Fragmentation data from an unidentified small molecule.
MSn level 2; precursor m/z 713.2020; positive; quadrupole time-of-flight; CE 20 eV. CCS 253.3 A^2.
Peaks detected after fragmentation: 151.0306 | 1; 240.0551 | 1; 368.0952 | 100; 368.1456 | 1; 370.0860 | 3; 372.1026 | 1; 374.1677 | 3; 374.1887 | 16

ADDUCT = [2M+Na]+
NEUTRAL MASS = 345.1060
FRAGMENTS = 368.0952 C16H16FN5NaOS+
FORMULA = C16H16FN5OS
RDBE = 11
SMILES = Cc1csc(CNC(=O)Nc2ccnn2Cc2ccccc2F)n1
